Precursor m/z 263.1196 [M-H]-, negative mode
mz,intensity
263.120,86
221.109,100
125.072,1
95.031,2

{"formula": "C14H17FN2O2", "fragments": "221.109 C12H14FN2O-", "rdbe": "7", "smiles": "CC(=O)N1CCC(NC(=O)c2ccc(F)cc2)CC1", "instrument": "Orbitrap ID-X", "collision_energy": "NCE 20"}
